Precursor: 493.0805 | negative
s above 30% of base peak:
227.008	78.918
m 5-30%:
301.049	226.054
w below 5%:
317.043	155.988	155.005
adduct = [M-H]-
formula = C22H27BrN2O4S
diagnostic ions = 78.918 = bromide
rdbe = 10
smiles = Cc1cc(OCC(=O)Nc2ccc(S(=O)(=O)N3CCCC3)cc2)c(C(C)C)cc1Br
instrument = Orbitrap ID-X
collision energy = NCE 60%
